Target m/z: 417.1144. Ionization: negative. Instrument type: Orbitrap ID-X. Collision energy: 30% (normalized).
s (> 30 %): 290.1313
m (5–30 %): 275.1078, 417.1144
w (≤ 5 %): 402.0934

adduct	[M-H]-
formula	C20H20ClFN4O3
fragments	290.1313 C15H17FN3O2-
smiles	COc1ccc(F)c2[nH]c(C(=O)NC3CCN(C(=O)c4cc(Cl)c[nH]4)CC3)cc12
